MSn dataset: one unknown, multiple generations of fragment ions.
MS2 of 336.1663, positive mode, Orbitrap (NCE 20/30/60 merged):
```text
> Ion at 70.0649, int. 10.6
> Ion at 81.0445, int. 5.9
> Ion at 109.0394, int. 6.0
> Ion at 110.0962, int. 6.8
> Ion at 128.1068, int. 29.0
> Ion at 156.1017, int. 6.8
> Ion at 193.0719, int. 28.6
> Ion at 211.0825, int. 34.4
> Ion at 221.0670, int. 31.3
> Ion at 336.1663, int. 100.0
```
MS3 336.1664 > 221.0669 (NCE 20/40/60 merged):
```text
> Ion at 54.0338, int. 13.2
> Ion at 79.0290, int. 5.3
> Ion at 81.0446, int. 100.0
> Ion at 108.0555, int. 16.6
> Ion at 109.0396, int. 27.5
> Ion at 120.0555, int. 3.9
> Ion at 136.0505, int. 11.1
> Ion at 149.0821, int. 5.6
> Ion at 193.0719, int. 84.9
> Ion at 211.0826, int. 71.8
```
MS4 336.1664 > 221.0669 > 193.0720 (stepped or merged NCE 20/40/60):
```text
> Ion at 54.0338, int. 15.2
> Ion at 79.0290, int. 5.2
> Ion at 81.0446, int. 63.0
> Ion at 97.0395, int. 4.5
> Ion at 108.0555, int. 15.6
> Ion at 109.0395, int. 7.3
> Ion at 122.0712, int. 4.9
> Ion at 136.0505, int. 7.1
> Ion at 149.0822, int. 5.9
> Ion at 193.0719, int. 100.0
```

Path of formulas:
C15H22N5O4+ -(C6H13NO)-> C9H9N4O3+ -(CO)-> C8H9N4O2+
What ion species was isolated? [M+H]+
State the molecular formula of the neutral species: C15H21N5O4
Identify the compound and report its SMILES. Cn1c(=O)n(C)c(=O)c2c1ncn2CC(=O)N1CC(C)OC(C)C1
